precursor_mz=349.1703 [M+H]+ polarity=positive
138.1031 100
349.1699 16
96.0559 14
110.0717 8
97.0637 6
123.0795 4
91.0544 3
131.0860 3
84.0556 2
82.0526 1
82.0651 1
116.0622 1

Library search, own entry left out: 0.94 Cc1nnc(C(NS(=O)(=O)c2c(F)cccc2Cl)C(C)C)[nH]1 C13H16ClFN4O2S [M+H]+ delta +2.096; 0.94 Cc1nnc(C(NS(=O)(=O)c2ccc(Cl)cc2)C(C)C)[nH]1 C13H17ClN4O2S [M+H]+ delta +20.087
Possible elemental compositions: C17H24N4O2S (+2.9 ppm), C16H26ClF5 (-3.7 ppm), C18H25N2O3P (+7.9 ppm), C13H26F2O8 (+9.9 ppm); 55 CHNOPSFCl formulas within 10 ppm
Which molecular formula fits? C17H24N4O2S
Precursor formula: C17H25N4O2S+
What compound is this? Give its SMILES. Cc1nnc(C(NS(=O)(=O)c2ccc3c(c2)CCCC3)C(C)C)[nH]1
MS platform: Bruker timsTOF Pro 2
CE: stepped 20/40/60 eV
Collision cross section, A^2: 188.0
